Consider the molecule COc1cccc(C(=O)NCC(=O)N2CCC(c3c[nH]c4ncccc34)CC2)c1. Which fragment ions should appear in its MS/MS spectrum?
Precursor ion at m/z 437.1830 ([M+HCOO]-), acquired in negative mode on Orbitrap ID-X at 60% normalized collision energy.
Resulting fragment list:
44.9977 31
131.0374 21
143.0613 17
146.0610 34
147.0325 10
176.0352 8
190.0510 23
200.1194 100
